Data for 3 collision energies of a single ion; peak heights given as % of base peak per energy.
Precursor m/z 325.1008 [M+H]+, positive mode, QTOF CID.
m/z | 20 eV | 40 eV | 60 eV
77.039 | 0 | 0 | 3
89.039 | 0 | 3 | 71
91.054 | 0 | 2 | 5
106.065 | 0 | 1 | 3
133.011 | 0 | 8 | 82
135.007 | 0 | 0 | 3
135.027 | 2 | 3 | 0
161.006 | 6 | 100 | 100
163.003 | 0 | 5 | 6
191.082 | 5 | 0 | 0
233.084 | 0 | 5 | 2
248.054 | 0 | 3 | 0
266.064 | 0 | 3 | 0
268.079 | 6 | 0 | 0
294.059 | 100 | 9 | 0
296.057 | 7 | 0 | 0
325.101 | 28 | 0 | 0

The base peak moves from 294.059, C17H12NO2S+, at the lowest energy to 161.006, C9H5OS+, at the highest.
Which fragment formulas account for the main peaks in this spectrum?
294.059 C17H12NO2S+, 161.006 C9H5OS+, 133.011 C8H5S+, 89.039 C7H5+
Top-ranked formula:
C18H16N2O2S
Predicted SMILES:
CNC(=O)c1ccc(C)c(NC(=O)c2csc3ccccc23)c1
